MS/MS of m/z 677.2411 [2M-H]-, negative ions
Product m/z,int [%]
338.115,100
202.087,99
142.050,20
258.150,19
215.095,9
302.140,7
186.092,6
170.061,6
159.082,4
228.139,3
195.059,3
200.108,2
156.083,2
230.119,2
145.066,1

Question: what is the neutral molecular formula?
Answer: C17H22ClNO4
Question: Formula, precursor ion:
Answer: C34H43Cl2N2O8-
Question: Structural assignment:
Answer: CCCC(NC(=O)C1(c2ccccc2Cl)CCOCC1)C(=O)O
Question: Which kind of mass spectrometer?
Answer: Bruker timsTOF Pro 2
Question: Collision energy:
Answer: 60 eV
Question: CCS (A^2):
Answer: 245.7
